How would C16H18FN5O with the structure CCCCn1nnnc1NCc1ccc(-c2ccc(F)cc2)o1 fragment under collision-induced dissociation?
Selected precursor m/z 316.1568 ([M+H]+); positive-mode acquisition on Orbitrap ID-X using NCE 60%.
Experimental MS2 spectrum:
<masses>175.055 146.052 147.060 155.060 145.064 123.024</masses>
<heights>999 176 162 155 109 94</heights>
<ion>"C11H8FO+" "C10H7F+" "C10H8F+" "" "C10H9O+" ""</ion>
